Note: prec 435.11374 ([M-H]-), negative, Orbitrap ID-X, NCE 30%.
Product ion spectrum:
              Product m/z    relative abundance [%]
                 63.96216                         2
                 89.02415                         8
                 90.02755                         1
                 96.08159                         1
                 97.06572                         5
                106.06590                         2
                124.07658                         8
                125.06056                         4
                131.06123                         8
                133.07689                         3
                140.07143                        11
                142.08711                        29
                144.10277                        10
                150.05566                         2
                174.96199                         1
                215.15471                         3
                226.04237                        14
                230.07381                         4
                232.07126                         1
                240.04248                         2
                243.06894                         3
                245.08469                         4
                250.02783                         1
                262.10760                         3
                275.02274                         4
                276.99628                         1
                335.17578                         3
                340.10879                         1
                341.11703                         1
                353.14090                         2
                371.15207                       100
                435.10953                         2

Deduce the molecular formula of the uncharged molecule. C21H25ClN2O4S
Molecule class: Lipids and lipid-like molecules > Fatty Acyls > Fatty acids and conjugates
Which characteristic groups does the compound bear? carboxylic acid, secondary amine, aniline nitrogen, sulfonamide, benzene ring, aryl chloride
Molecular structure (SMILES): c12cc(Cl)ccc1C(NCCCCCCC(=O)O)c1ccccc1N(C)S2(=O)=O
What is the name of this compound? Tianeptine
